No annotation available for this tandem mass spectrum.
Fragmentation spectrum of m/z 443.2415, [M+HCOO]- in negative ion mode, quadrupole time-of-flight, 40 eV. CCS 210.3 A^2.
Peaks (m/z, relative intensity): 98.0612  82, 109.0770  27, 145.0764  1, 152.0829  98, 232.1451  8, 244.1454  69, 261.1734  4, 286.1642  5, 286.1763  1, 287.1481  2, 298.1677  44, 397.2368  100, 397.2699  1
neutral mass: 398.2430
precursor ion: C22H31N6O4-
fragments: 397.2368 C21H29N6O2-; 298.1677 C16H20N5O-; 261.1734 C14H21N4O-; 244.1454 C14H18N3O-; 232.1451 C13H18N3O-; 152.0829 C7H10N3O-; 109.0770 C6H9N2-; 98.0612 C5H8NO-
neutral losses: CH2O2 (formic acid from the adduct) to 397.2368
formula: C21H30N6O2
rdbe: 10
groups: amide; pyrrolidine; imidazole; pyrazole
smiles: CC(C)n1cc(C(=O)N2CC(CNC(=O)C3(C)CC3)C(c3cncn3C)C2)cn1
